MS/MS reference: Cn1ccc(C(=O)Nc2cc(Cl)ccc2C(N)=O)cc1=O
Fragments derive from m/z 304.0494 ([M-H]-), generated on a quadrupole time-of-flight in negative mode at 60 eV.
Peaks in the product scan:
80.051 0.30 (C5H6N-)
105.046 0.03 (C6H5N2-)
108.045 0.18 (C6H6NO-)
149.998 0.07
203.002 0.24
227.996 0.06
242.016 0.04
243.019 0.12
243.029 0.03
244.029 0.03 (C12H7ClN3O-)
250.061 0.03 (C14H8N3O2-)
270.007 1.00 (C13H5ClN3O2-)
Collision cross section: 169.1
